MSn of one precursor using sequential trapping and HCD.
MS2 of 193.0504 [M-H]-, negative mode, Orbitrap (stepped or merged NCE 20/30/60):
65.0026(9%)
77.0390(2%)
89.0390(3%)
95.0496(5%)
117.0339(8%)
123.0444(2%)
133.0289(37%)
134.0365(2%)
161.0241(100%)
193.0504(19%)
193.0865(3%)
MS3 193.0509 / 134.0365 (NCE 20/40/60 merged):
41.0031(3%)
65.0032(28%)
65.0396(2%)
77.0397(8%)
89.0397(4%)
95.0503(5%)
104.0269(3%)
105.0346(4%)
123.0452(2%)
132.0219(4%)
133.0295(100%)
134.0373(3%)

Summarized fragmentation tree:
C10H9O4-, minus C2H3O2 gives C8H6O2-
Formula	C10H10O4
Np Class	Shikimates and Phenylpropanoids / Phenylpropanoids (C6-C3)
Smiles	C(=CC(=O)OC)c1cc(O)ccc1O
Name	Methyl 2,5-dihydroxycinnamate
